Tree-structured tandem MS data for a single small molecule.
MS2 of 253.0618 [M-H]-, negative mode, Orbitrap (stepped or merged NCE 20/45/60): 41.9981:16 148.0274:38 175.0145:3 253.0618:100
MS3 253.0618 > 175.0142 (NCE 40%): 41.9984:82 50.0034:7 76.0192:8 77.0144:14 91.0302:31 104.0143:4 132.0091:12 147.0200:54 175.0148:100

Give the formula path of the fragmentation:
C14H9N2O3- -(C6H6)-> C8H3N2O3-
Composition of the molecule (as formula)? C14H10N2O3
Inferred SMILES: O=C(Nc1ccc2oc(=O)[nH]c2c1)c1ccccc1
